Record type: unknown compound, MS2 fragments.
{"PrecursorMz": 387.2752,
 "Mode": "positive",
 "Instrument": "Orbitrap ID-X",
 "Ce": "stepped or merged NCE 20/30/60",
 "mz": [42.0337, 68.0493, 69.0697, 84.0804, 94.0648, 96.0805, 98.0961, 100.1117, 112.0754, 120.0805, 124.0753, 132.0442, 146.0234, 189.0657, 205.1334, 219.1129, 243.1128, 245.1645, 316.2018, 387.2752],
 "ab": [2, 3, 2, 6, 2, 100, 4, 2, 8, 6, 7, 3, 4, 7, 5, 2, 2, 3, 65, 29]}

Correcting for [M+H]+, the parent compound comes out at 387.2752 - 1.0073 = 386.2679 Da.
Of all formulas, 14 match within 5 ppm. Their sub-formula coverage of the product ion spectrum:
C22H34N4O2 -0.7 ppm, 100%
C15H34N10S -2.4 ppm, 84%
C15H31FN10O +3.3 ppm, 63%
C19H35FN4O3 -3.6 ppm, 61%
m/z 112.0754 fits C22H34N4O2 (as C6H10NO+) and rules out C15H34N10S.
We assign C22H34N4O2, which fits the MS/MS peaks best (-0.7 ppm; RDBE = 8).
Fragments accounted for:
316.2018 C18H26N3O2+, loss of pyrrolidine (C4H9N)
189.0657 C10H9N2O2+, loss of C12H26N2
124.0753 C7H10NO+, loss of C15H25N3O
112.0754 C6H10NO+, loss of C16H25N3O
96.0805 C6H10N+, loss of C16H25N3O2
Possible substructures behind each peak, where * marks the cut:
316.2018 *C1CCCN(CC(=O)Nc2cccc(C(=O)N(CC)CC)c2)C1
124.0753 *C(=O)CN1CCCC(*)C1
Match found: C22H34N4O2 / N1(C2CCCN(CC(=O)Nc3cccc(C(=O)N(CC)CC)c3)C2)CCCC1
